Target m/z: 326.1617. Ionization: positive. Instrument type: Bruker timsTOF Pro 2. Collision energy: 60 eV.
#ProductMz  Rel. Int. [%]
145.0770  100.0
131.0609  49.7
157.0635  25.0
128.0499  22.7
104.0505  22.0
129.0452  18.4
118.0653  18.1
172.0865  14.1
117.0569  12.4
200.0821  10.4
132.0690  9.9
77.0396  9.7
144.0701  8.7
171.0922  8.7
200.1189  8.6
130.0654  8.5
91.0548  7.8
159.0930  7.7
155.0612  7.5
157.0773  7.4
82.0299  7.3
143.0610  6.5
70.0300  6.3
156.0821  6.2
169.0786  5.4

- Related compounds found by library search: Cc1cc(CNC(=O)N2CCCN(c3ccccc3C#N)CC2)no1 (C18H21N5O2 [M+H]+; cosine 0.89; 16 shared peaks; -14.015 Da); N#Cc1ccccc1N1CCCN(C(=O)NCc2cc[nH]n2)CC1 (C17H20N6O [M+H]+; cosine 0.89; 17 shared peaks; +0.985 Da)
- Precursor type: [M+H]+
- Formulas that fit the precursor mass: C17H19N5O2 (+1.7 ppm), C14H20FN5O3 (-1.8 ppm), C9H20F5N5O2 (+2.2 ppm), C9H23N7O4S (+3.7 ppm), C10H24FN7S2 (+7.9 ppm); 31 CHNOPSFCl formulas within 10 ppm
- Chemical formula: C17H19N5O2
- Precursor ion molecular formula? C17H20N5O2+
- Main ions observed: 172.0865 C10H10N3+, 145.0770 C9H9N2+, 131.0609 C8H7N2+, 129.0452 C8H5N2+, 128.0499 C9H6N+, 118.0653 C8H8N+, 117.0569 C8H7N+, 104.0505 C7H6N+
- Telltale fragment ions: 77.0396 = phenyl
- Structure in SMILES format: N#Cc1ccccc1N1CCCN(C(=O)NCc2ccon2)CC1
- Identified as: 4-(2-cyanophenyl)-N-[(1,2-oxazol-3-yl)methyl]-1,4-diazepane-1-carboxamide
